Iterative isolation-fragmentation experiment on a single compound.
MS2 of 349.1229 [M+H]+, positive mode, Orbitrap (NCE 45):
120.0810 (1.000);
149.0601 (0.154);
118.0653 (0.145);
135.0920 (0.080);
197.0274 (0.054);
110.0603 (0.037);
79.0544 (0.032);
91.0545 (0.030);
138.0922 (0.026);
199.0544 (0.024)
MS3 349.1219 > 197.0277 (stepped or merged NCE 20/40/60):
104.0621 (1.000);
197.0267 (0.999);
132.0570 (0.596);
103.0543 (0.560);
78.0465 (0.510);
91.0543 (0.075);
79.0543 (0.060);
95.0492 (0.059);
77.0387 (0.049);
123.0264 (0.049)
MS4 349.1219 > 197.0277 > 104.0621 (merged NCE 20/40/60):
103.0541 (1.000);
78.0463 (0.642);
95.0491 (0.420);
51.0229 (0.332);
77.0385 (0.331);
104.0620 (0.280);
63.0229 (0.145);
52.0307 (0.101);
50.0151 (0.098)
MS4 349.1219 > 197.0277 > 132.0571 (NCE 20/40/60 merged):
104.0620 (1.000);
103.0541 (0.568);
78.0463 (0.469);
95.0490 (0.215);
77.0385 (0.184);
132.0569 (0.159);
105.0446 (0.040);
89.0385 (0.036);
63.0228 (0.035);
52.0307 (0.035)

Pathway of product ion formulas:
C17H21N2O4S+ -(C8H12N2O)-> C9H9O3S+ -(CHO3S)-> C8H8+
C17H21N2O4S+ -(C8H12N2O)-> C9H9O3S+ -(HO2S)-> C9H8O+
FORMULA	C17H20N2O4S
SMILES	CCc1cccnc1CNS(=O)(=O)c1cc(C(=O)O)cc(C)c1C
NAME	3-{[(3-ethylpyridin-2-yl)methyl]sulfamoyl}-4,5-dimethylbenzoic acid
